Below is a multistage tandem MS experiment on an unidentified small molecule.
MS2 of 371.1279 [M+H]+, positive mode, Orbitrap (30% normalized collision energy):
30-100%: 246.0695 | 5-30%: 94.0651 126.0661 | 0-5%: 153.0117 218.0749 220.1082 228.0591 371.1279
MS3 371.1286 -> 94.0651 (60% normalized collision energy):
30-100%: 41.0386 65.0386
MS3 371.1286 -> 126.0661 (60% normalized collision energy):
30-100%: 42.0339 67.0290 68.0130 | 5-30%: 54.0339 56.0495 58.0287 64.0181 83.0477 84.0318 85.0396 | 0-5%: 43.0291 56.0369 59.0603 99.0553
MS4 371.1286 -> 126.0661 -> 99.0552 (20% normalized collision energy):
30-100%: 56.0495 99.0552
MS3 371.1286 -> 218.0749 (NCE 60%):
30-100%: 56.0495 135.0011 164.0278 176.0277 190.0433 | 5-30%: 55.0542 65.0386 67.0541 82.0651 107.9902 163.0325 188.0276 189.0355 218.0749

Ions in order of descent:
C17H19N6O2S+ -(C11H11N5O2S)-> C6H8N+
C17H19N6O2S+ -(C12H11N3OS)-> C5H8N3O+ -(CHN)-> C4H7N2O+
C17H19N6O2S+ -(C6H7N3O2)-> C11H12N3S+
formula	C17H18N6O2S
name	N-(6-methoxypyrimidin-4-yl)-1-{thieno[2,3-d]pyrimidin-4-yl}piperidine-3-carboxamide
smiles	c1(NC(=O)C2CCCN(c3ncnc4sccc34)C2)cc(OC)ncn1
